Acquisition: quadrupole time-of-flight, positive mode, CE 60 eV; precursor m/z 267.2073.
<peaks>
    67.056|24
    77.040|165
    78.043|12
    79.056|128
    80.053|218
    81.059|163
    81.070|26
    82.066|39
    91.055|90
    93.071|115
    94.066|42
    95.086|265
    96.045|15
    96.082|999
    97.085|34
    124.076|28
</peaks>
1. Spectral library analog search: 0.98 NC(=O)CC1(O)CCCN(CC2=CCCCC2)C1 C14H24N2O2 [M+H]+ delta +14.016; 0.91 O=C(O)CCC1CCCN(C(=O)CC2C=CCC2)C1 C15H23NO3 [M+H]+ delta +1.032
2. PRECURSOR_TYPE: [M+H]+
3. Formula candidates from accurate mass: C8H26N8S (-0.3 ppm), C15H26N2O2 (+2.2 ppm), C8H23FN8O (+8.0 ppm); 5 CHNOPSFCl formulas within 10 ppm
4. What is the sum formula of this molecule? C15H26N2O2
5. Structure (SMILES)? CNC(=O)CC1(O)CCCN(CC2=CCCCC2)C1
